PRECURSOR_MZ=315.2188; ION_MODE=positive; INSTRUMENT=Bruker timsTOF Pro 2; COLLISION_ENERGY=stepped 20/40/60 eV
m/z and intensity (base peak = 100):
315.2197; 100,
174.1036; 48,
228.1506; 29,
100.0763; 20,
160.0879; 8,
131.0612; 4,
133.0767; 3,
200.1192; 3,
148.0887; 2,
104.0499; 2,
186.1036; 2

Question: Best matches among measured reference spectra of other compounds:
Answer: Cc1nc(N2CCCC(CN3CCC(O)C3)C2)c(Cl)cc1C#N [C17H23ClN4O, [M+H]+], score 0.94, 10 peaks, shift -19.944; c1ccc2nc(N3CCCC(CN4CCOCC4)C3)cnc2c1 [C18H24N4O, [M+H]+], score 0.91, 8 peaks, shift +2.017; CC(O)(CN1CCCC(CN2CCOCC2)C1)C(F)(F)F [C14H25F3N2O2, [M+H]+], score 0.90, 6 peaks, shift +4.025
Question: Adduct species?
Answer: [M+H]+
Question: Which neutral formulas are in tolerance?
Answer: C15H27FN4O2 (-0.9 ppm), C18H26N4O (+2.7 ppm), C8H27FN10S (-3.1 ppm), C17H31ClN2O (-3.1 ppm), C17H30O5 (+7.0 ppm); 13 CHNOPSFCl formulas within 10 ppm
Question: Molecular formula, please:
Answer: C18H26N4O
Question: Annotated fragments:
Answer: 228.1506 C14H18N3+; 174.1036 C10H12N3+; 160.0879 C9H10N3+; 131.0612 C8H7N2+; 100.0763 C5H10NO+
Question: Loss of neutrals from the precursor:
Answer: C4H9NO (morpholine) to 228.1506
Question: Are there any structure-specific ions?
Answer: 100.0763 = methylene-morpholinium
Question: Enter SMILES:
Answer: Cc1cc(C)c(C#N)c(N2CCCC(CN3CCOCC3)C2)n1
Question: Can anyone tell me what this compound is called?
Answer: 4,6-dimethyl-2-{3-[(morpholin-4-yl)methyl]piperidin-1-yl}pyridine-3-carbonitrile
